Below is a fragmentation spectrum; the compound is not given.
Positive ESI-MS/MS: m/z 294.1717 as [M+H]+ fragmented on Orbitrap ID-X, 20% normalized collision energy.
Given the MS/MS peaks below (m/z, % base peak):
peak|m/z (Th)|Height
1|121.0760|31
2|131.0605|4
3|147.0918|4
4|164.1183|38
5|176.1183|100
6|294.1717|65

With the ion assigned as [M+H]+, the free molecule has mass 294.1717 - 1.0073 = 293.1644.
5 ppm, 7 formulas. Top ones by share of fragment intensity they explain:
C17H19N5 +1.3 ppm, 100%
C14H20FN5O -2.6 ppm, 100%
C16H24ClN3 -5.0 ppm, 100%
Fragment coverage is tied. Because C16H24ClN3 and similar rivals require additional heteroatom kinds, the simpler C17H19N5 is chosen (+1.3 ppm; RDBE 11).
Key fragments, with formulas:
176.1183 C10H14N3+, loss of C7H6N2
164.1183 C9H14N3+, loss of C8H6N2
147.0918 C9H11N2+, loss of C8H9N3
131.0605 C8H7N2+, loss of C9H13N3
121.0760 C7H9N2+, loss of C10H11N3
Portions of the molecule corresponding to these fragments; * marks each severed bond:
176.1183 *CN1CCN(c2ccccn2)CC1
164.1183 *N1CCN(c2ccccn2)CC1
147.0918 *CCN(CC*)c1ccccn1
131.0605 *Cc1nc2ccccc2[nH]1
Likely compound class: Diazinanes / Piperazines
We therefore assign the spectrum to c1cccc2nc(CN3CCN(c4ccccn4)CC3)[nH]c12, a compound of formula C17H19N5.
